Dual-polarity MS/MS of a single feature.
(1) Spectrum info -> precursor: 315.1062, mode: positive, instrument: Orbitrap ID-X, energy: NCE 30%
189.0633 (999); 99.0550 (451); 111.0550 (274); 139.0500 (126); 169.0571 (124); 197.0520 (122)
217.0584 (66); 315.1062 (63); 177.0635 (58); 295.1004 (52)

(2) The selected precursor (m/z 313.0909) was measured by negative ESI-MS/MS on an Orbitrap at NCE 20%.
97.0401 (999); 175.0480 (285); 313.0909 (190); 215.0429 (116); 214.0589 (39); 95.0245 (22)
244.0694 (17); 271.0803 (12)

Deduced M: 314.0989 from 315.1062 as [M+H]+, 314.0982 from 313.0909 as [M-H]-.
FORMULA: C13H13F3N4O2
FRAGMENTS: from the [M-H]- precursor, 214.0589 C9H7F3N3-, 175.0480 C7H6F3N2-, 97.0401 C4H5N2O-
SMILES: Cc1cc(NC(=O)Cn2nc(C(F)(F)F)cc2C2CC2)no1
